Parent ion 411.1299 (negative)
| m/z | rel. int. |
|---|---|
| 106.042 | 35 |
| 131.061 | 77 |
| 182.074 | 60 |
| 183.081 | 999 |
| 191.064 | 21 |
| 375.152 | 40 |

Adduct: [M+Cl]-. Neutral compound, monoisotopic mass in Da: 376.1609. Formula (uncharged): C23H24N2OS. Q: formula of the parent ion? C23H24ClN2OS-. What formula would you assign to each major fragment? 375.152 C23H23N2OS-; 183.081 C13H11O-; 131.061 C8H7N2-. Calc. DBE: 13. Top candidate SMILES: Cc1ccccc1NC(S)=NCCOc1ccccc1Cc1ccccc1. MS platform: Orbitrap ID-X, MSn scans merged into one pseudo-MS2. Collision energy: NCE 15/20/40/60 merged.
